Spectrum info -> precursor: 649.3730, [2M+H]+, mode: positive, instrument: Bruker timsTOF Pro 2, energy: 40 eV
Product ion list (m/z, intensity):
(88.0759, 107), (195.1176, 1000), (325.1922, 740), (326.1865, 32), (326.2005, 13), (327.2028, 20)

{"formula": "C20H24N2O2", "groups": "alcohol; urea; benzene ring", "smiles": "Cc1cccc(C(NC(=O)N2CCC2CO)c2cccc(C)c2)c1"}
